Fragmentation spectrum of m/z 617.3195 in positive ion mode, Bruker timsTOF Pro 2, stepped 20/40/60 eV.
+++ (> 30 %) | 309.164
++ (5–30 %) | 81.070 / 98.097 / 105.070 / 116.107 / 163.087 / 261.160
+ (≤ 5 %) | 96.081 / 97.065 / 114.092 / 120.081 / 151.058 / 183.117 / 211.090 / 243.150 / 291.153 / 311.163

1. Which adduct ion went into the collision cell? [2M+H]+
2. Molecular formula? C16H24N2O2S
3. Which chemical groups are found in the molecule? alcohol; urea; thioether; benzene ring
4. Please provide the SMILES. CSCc1cccc(CNC(=O)NC2CCC(O)CC2)c1
